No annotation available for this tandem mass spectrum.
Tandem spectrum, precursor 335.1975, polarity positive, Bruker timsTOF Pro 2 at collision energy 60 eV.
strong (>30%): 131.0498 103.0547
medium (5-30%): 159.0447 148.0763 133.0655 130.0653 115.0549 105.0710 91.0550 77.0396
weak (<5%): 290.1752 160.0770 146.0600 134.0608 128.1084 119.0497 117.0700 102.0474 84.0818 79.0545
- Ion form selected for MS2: [M+H]+
- Proposed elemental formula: C18H26N2O4
- Top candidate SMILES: COCC1CN(C(=O)CCc2ccccc2C(N)=O)CC(C)(C)O1
